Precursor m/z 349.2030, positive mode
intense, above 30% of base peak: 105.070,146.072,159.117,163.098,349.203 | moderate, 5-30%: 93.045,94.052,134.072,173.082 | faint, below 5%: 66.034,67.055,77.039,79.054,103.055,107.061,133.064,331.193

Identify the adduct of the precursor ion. [M+H]+
Candidate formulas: C21H24N4O (+2.0 ppm), C21H32S2 (+3.4 ppm), C10H26F2N6O5 (+7.0 ppm); 34 CHNOPSFCl formulas within 10 ppm
Top-ranked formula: C21H24N4O
Product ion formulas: 173.082 C9H9N4+, 163.098 C8H11N4+, 159.117 C12H15+, 146.072 C8H8N3+, 134.072 C7H8N3+, 105.070 C8H9+, 79.054 C6H7+, 67.055 C5H7+
What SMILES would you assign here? Cc1cccc(C2(C(=O)NCCc3nnc4ccccn34)CCCC2)c1
Instrument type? Bruker timsTOF Pro 2
Collision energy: 20/40/60 eV combined
Collision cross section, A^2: 178.2
